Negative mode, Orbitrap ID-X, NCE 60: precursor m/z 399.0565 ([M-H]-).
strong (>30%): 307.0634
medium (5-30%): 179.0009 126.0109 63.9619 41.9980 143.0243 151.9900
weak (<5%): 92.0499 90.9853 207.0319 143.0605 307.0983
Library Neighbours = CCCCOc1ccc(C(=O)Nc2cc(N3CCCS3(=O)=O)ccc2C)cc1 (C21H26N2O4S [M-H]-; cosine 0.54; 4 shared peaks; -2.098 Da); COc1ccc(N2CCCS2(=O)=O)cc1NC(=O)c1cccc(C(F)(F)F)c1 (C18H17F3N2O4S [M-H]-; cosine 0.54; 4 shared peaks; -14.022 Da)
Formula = C20H17ClN2O3S
Fragments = 307.0634 C18H12ClN2O-; 179.0009 C8H4ClN2O-; 126.0109 C6H5ClN-
Diagnostic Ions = 41.9980 = cyanate
Rdbe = 13
Smiles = O=C(Nc1ccc(Cl)c(N2CCCS2(=O)=O)c1)c1cccc2ccccc12
